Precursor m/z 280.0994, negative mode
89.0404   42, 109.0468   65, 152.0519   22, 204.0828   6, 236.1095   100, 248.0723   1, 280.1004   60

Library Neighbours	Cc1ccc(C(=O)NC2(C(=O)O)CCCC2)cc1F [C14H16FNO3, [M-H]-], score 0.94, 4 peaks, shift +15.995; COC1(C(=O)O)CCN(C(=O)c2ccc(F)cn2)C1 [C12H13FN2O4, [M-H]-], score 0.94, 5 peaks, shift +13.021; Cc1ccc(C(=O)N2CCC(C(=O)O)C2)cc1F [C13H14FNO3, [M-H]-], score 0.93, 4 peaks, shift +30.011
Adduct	[M-H]-
Formula	C14H16FNO4
Precursor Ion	C14H15FNO4-
Neutral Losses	CO2 (carbon dioxide) to 236.1095
Rdbe	7
Smiles	COC1(C(=O)O)CCN(C(=O)c2cccc(F)c2C)C1
Instrument	Bruker timsTOF Pro 2
Collision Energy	stepped 20/40/60 eV
Ccs	165.7
